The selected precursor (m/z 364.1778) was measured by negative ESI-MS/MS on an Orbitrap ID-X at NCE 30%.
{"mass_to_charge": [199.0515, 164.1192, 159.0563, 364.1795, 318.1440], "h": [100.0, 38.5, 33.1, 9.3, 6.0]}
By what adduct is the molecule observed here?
[M-H]-
Formulas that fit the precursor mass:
C20H23N5O2 (-0.3 ppm), C14H28ClF4N3O (-1.7 ppm), C17H32FNO2S2 (-2.1 ppm); 20 CHNOPSFCl formulas within 5 ppm
Molecular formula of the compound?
C20H23N5O2
Enter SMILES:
O=C(Cn1cc(C(N)=O)c2ccccc21)N1CCCC(c2cc(C)[nH]n2)C1
